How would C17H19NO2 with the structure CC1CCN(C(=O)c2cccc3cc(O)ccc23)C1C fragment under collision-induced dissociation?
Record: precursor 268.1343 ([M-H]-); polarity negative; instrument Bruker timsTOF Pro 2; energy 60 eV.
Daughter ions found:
m/z: 114.046; Int: 2 C9H6- / m/z: 115.055; Int: 3 C9H7- / m/z: 142.042; Int: 100 C10H6O- / m/z: 156.058; Int: 3 C11H8O- / m/z: 168.045; Int: 11 C11H6NO- / m/z: 169.064; Int: 5 / m/z: 196.039; Int: 5 C12H6NO2- / m/z: 198.055; Int: 14 C12H8NO2- / m/z: 210.056; Int: 2 C13H8NO2- / m/z: 212.073; Int: 3 C13H10NO2- / m/z: 238.089; Int: 2 C15H12NO2- / m/z: 252.103; Int: 3 C16H14NO2-
Ion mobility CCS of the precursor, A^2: 168.8
